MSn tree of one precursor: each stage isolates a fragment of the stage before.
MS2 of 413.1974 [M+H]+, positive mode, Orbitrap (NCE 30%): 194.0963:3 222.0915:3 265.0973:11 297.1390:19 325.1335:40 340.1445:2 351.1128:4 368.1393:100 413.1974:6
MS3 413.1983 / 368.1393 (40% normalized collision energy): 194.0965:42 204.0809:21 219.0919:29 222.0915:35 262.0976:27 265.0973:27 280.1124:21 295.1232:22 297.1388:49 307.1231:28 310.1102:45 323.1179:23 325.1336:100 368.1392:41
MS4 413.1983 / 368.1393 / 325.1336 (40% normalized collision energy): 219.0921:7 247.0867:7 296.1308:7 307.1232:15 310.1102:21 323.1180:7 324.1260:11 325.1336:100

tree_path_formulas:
C25H25N4O2+, minus C2H7N gives C23H18N3O2+, minus CHNO gives C22H17N2O+
Proposed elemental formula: C25H24N4O2
In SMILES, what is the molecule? CN(C)Cc1cccc(N=C(c2ccccc2)c2c(O)[nH]c3cc(C(N)=O)ccc23)c1
